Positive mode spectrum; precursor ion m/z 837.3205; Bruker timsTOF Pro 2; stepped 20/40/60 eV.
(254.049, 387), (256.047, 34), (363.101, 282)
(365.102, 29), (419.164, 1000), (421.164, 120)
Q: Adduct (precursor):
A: [2M+H]+
Q: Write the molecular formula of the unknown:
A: C21H26N2O5S
Q: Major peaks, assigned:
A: 363.101 C17H19N2O5S+, 254.049 C11H12NO4S+
Q: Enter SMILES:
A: CC(C)(C)c1ccc(O)c(NC(=O)c2cccc(S(=O)(=O)N3CCOCC3)c2)c1
